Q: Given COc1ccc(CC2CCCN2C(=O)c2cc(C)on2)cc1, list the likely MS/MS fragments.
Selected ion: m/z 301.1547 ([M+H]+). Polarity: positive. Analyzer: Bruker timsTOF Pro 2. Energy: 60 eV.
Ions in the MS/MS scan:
strong (>30%): 121.065 110.024 91.054 77.039
medium (5-30%): 78.046 115.055 145.065 106.041 131.049 103.054 117.070
weak (<5%): 146.072 128.062 107.049
